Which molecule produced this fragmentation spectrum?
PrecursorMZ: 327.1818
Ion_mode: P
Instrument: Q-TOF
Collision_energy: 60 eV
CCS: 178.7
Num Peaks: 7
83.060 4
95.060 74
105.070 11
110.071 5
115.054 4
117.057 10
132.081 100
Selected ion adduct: [M+H]+. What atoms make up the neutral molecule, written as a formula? C18H22N4O2. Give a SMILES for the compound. CC(=O)N1CCc2ccccc2C1CC(=O)NCc1cncn1C. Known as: 2-(2-acetyl-1,2,3,4-tetrahydroisoquinolin-1-yl)-N-[(1-methyl-1H-imidazol-5-yl)methyl]acetamide.
